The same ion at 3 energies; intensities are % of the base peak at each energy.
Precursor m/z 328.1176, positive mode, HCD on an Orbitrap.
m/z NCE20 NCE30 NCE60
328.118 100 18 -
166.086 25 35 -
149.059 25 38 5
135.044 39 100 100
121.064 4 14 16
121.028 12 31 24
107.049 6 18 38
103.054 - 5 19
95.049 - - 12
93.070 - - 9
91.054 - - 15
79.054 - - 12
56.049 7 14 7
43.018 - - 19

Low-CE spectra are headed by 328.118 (C18H18NO5+); high-CE spectra are headed by 135.044 (C8H7O2+).
ADDUCT	[M+H]+
FRAGMENTS	166.086 C9H12NO2+, 149.059 C9H9O2+, 135.044 C8H7O2+, 121.064 C8H9O+, 121.028 C7H5O2+, 107.049 C7H7O+, 103.054 C8H7+, 95.049 C6H7O+
FORMULA	C18H17NO5
SMILES	O=C(NCC1COc2ccccc2O1)C1COc2ccccc2O1
